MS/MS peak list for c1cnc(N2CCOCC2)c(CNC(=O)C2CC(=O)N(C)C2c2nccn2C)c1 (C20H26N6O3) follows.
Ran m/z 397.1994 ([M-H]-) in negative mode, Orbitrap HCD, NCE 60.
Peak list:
41.9981[903] CNO-
81.0452[170] C4H5N2-
94.0294[1000] C5H4NO-
96.0086[541] C4H2NO2-
96.0451[213] C5H6NO-
98.0243[686] C4H4NO2-
106.0531[173] C6H6N2-
119.0612[230] C7H7N2-
123.0559[447] C6H7N2O-
124.0400[304] C6H6NO2-
125.0353[216] C5H5N2O2-
139.0509[190] C6H7N2O2-
147.0558[241] C8H7N2O-
164.0824[869] C8H10N3O-
204.0775[170] C10H10N3O2-
